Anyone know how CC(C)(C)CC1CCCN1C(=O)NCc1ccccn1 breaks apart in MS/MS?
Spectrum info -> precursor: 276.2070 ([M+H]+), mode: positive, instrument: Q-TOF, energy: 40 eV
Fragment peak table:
strong (>30%): 92.050 135.056
medium (5-30%): 142.160 168.139 126.092 83.087 112.077
weak (<5%): 98.097 151.112 98.061 84.082 126.129
